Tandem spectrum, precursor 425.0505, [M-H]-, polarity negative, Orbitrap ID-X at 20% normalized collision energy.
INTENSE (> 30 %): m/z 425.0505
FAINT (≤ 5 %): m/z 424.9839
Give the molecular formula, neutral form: C21H19BrN2O3
